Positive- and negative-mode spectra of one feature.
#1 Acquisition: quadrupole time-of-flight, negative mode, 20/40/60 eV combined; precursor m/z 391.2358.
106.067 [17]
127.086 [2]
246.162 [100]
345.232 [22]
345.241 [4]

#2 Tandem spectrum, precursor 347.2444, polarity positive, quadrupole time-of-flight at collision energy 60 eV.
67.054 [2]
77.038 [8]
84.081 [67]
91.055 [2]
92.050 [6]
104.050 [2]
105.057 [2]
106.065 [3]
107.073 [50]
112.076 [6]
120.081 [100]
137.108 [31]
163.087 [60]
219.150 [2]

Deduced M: 346.2376 from 391.2358 as [M+HCOO]-; 346.2371 from 347.2444 as [M+H]+.
Top-ranked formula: C19H30N4O2. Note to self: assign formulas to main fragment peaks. from the [M+H]+ precursor, 163.087 C9H11N2O+; 137.108 C8H13N2+; 120.081 C8H10N+; 107.073 C7H9N+; 84.081 C5H10N+. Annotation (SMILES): Cc1ccc(CCNC(=O)C2CCCN(C(=O)NCC(C)C)C2)cn1. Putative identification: N1-(2-methylpropyl)-N3-[2-(6-methylpyridin-3-yl)ethyl]piperidine-1,3-dicarboxamide.
